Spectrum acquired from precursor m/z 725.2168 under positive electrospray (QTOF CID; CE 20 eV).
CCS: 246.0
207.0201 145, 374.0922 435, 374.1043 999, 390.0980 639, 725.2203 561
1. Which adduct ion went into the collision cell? [2M+Na]+
2. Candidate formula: C17H21NO5S
